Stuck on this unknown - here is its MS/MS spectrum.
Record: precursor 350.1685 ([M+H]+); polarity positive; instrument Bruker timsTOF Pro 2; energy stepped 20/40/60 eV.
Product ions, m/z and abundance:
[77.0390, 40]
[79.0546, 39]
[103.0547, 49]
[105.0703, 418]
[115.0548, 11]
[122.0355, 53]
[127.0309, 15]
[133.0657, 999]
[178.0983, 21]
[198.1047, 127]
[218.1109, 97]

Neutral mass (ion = [M+H]+): 350.1685 - 1.0073 = 349.1612 Da.
Accurate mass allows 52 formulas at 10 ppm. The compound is C18H21F2N3O2 (+3.0 ppm, 9 rings plus double bonds).
Which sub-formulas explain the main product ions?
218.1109 C9H14F2N3O+, loss of C9H8O
105.0703 C8H9+, loss of C10H13F2N3O2
103.0547 C8H7+, loss of C10H15F2N3O2
79.0546 C6H7+, loss of C12H15F2N3O2
77.0390 C6H5+, loss of C12H17F2N3O2; phenyl
Fragment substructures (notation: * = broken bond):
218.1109 *NC(=O)c1cnn(CC(C)C)c1C(F)F
79.0546 *c1ccccc1*
77.0390 *c1ccccc1*
Conclusion: 5-(difluoromethyl)-N-(3,4-dihydro-2H-1-benzopyran-4-yl)-1-(2-methylpropyl)-1H-pyrazole-4-carboxamide, C18H21F2N3O2, CC(C)Cn1ncc(C(=O)NC2CCOc3ccccc32)c1C(F)F.
